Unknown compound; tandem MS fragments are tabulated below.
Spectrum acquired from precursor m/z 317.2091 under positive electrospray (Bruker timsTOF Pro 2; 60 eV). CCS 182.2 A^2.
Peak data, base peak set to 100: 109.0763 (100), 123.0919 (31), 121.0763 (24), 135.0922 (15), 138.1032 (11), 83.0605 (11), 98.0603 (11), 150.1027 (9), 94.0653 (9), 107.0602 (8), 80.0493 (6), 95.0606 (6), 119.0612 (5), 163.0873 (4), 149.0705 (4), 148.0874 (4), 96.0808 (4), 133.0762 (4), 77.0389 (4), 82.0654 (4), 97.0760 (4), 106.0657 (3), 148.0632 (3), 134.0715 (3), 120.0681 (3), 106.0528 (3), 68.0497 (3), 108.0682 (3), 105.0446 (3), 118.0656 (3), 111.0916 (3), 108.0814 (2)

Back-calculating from [M+H]+, 317.2091 - 1.0073 yields a neutral mass of 316.2018 Da.
Candidate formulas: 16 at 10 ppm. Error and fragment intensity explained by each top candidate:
C13H25FN6O2 -1.5 ppm, 92%
C16H24N6O +2.1 ppm, 100%
C14H29N4O2P -3.1 ppm, 90%
C15H28N2O5 +6.3 ppm, 70%
C13H28N6OS -8.6 ppm, 89%
Consensus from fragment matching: C16H24N6O (+2.1 ppm error, RDBE 8).
Breaking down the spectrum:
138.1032 C7H12N3+, loss of C9H13N3O
135.0922 C8H11N2+, loss of C8H14N4O
123.0919 C7H11N2+, loss of C9H14N4O
121.0763 C7H9N2+, loss of C9H16N4O
109.0763 C6H9N2+, loss of C10H16N4O
98.0603 C5H8NO+, loss of C11H17N5
83.0605 C4H7N2+, loss of C12H18N4O
Cleavage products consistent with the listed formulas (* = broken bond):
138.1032 *NCC(*)c1cnn(C)c1C
123.0919 *CC(*)c1cnn(C)c1C
121.0763 *CC(*)c1cnn(C)c1C
109.0763 *CCn1cc(C)cn1
These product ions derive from Cc1cnn(CCNC(=O)C2CNCC2c2cnn(C)c2C)c1, molecular formula C16H24N6O.
Exact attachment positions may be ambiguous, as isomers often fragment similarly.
